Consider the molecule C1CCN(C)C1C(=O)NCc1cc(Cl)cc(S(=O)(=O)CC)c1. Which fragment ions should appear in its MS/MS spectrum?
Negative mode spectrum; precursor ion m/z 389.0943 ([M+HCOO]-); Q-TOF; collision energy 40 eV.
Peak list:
peak_mz    Intensity  label
93.0019    118        C2H5O2S-
196.0447   191        C9H10NO2S-
202.9930   221
214.1120   67
214.9924   36
217.0116   53
229.9679   138        C8H5ClNO3S-
230.1088   160
232.0199   26         C9H11ClNO2S-
278.0740   26
299.0268   41         C12H12ClN2O3S-
307.1108   401        C15H19N2O3S-
315.0577   77         C13H16ClN2O3S-
343.0907   1000       C15H20ClN2O3S-
CCS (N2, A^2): 187.0
